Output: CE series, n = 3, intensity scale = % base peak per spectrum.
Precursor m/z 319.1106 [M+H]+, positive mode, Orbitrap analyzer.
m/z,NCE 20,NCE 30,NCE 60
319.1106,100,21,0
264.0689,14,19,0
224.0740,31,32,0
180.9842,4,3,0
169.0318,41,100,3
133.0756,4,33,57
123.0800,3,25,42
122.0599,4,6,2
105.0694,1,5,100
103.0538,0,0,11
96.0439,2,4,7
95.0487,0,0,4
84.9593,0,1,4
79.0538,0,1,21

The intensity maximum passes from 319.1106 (C16H19N2O3S+) at low energy to 105.0694 (C8H9+) at high energy.
- Peak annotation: 224.0740 C11H14NO2S+, 169.0318 C8H9O2S+, 133.0756 C8H9N2+, 105.0694 C8H9+, 103.0538 C8H7+
- Based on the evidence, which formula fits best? C16H18N2O3S
- Propose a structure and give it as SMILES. Cc1ccc(S(=O)(=O)N2CC(Oc3cccnc3)C2)cc1C
